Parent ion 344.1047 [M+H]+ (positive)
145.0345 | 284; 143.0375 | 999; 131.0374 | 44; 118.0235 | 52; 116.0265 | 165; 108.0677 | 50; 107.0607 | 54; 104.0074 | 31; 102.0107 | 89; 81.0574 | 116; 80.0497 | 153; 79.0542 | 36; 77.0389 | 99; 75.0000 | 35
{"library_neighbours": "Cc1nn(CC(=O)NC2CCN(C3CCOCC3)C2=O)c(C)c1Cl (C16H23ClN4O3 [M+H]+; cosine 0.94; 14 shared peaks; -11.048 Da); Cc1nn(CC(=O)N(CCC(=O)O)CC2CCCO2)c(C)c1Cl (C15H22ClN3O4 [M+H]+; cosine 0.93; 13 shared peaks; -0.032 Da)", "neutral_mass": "343.0967", "formula": "C14H19Cl2N5O", "fragments": "143.0375 C6H8ClN2+, 131.0374 C5H8ClN2+, 108.0677 C6H8N2+, 107.0607 C6H7N2+, 80.0497 C5H6N+", "smiles": "Cc1nn(CCNC(=O)Cn2nc(C)c(Cl)c2C)c(C)c1Cl", "instrument": "Bruker timsTOF Pro 2", "collision_energy": "60 eV", "ccs": "178.1"}
